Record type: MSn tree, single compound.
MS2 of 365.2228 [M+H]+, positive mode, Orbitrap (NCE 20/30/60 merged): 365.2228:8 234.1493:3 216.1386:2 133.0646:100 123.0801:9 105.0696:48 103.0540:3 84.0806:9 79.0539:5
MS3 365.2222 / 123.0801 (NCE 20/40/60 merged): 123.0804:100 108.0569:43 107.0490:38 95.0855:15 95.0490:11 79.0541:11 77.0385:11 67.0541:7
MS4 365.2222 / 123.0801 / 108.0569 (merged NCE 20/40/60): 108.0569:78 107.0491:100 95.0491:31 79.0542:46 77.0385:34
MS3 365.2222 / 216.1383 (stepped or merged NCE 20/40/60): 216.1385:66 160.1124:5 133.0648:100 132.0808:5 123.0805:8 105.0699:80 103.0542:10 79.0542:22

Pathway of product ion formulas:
C23H29N2O2+, minus C9H11NO gives C14H18NO+
Write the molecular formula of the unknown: C23H28N2O2
Enter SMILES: Cc1cccc(C(=O)NC2(C)CCN(C(=O)c3cccc(C)c3C)C2)c1C
